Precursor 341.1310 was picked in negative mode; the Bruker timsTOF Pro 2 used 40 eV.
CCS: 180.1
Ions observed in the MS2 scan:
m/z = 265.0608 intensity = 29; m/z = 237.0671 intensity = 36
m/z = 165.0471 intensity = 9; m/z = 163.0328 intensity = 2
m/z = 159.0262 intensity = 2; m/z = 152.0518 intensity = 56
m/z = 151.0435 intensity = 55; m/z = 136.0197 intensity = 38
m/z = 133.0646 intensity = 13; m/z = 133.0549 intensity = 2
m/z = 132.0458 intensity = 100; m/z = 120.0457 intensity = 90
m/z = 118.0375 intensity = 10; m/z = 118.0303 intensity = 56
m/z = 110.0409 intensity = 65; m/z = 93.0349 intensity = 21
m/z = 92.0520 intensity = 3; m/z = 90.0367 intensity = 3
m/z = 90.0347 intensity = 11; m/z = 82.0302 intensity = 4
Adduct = [M-H]-
Neutral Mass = 342.1380
Precursor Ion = C19H18FN2O3-
Fragments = 265.0608 C15H9N2O3-; 237.0671 C14H9N2O2-; 152.0518 C8H7FNO-; 151.0435 C8H6FNO-; 132.0458 C8H6NO-; 120.0457 C7H6NO-; 118.0303 C7H4NO-; 110.0409 C6H5FN-
Formula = C19H19FN2O3
Rdbe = 11
Groups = amide, benzene ring, aryl fluoride
Smiles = c1(C(=O)NCc2ccccc2OCC=C)cc(NC(C)=O)ccc1F
